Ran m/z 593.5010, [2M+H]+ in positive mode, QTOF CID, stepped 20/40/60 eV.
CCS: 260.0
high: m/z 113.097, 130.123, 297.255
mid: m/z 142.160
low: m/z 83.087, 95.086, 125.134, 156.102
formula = C17H32N2O2
fragments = 297.255 C17H33N2O2+; 142.160 C9H20N+; 130.123 C7H16NO+; 113.097 C7H13O+
name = 3-[(3,5-dimethylcyclohexyl)methyl]-1-[(3-methyloxan-4-yl)methyl]urea
smiles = CC1CC(C)CC(CNC(=O)NCC2CCOCC2C)C1
